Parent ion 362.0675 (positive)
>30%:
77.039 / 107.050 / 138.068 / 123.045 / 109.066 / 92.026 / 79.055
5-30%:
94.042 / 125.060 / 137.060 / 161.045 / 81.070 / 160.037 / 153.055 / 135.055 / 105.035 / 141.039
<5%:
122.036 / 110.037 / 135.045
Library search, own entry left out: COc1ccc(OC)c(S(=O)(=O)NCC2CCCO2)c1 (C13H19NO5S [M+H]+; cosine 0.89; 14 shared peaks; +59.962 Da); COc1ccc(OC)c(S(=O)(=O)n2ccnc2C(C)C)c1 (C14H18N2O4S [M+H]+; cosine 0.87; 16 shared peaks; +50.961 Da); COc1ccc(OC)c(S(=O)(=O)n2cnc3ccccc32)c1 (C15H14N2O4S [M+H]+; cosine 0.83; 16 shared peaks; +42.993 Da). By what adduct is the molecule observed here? [M+H]+. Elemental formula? C15H14F3NO4S. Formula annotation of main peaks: 160.037 C7H5F3N+, 125.060 C7H9O2+, 122.036 C7H6O2+, 81.070 C6H9+, 79.055 C6H7+, 77.039 C6H5+. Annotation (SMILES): COc1ccc(OC)c(S(=O)(=O)Nc2ccccc2C(F)(F)F)c1. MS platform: Bruker timsTOF Pro 2. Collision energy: 40 eV. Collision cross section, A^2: 171.8.
